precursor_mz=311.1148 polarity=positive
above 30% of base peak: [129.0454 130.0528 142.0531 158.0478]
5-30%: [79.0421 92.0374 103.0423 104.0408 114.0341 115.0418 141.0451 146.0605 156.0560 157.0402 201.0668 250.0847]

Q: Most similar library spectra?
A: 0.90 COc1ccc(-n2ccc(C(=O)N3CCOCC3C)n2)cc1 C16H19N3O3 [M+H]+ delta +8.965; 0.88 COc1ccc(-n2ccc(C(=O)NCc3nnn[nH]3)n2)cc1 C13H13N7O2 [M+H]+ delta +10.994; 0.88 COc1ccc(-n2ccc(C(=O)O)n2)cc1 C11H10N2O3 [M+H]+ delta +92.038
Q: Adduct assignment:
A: [M+H]+
Q: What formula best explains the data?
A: C16H14N4O3
Q: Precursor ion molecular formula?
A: C16H15N4O3+
Q: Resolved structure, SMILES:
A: COc1ccc(-n2ccc(C(=O)Nc3cnccc3O)n2)cc1
Q: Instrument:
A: Bruker timsTOF Pro 2
Q: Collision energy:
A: 60 eV
Q: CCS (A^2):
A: 177.0
